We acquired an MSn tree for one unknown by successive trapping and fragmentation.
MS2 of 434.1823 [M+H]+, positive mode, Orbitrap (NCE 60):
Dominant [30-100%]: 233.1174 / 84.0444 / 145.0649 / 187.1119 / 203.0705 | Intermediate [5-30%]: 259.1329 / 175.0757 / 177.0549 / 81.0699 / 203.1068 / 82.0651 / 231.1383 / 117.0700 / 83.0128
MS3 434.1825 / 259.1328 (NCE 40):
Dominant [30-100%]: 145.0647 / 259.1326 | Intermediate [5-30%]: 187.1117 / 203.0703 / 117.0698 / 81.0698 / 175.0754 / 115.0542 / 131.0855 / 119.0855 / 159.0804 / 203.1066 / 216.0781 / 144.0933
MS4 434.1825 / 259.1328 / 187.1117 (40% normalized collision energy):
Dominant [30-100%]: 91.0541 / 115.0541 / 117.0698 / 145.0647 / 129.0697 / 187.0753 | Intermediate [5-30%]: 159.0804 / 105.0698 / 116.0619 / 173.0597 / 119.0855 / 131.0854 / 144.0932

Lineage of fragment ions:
C22H28NO8+, minus C6H9NO5 gives C16H19O3+, minus C3H4O2 gives C13H15O+
Molecular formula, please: C22H27NO8. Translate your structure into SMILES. CCCCc1cc(=O)oc2c(C)c(OC(C)C(=O)NC(CCC(=O)O)C(=O)O)ccc12. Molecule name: EiM07-16994.
